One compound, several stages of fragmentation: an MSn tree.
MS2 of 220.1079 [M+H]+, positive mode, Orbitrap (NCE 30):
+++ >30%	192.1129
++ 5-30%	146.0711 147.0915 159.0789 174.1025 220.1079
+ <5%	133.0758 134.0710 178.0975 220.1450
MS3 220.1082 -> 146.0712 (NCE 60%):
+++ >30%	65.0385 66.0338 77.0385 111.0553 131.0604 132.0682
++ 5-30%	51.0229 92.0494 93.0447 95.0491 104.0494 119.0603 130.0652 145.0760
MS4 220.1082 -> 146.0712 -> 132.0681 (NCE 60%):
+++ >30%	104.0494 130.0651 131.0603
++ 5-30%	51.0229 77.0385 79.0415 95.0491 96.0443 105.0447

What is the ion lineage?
C11H14N3O2+ -(C3H6O2)-> C8H8N3+ -(N)-> C8H8N2+
- Deduce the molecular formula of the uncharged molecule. C11H13N3O2
- Write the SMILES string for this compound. Cc1cc(C(=O)O)nc2c(C(C)C)cnn12
